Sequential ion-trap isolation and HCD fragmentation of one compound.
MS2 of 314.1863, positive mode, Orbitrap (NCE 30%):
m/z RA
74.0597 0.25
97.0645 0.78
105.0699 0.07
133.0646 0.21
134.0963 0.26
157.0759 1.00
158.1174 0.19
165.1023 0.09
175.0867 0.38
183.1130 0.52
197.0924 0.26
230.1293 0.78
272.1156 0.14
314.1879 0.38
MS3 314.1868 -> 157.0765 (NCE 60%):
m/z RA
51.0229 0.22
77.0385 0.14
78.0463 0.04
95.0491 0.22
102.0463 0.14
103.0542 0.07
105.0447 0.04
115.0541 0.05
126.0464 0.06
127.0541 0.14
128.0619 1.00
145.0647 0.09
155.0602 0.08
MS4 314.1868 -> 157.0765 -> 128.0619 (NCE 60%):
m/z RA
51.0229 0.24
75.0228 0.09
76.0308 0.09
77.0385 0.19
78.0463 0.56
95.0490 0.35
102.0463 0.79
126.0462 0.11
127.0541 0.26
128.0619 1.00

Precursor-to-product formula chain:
C18H24N3O2+ -(C8H15NO2)-> C10H9N2+ -(HN2)-> C10H8+
Precursor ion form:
[M+H]+
Determine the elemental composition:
C18H23N3O2
Annotation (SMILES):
c1ccc(-c2cc(CN3CCOC4(CCCOC4)C3)[nH]n2)cc1
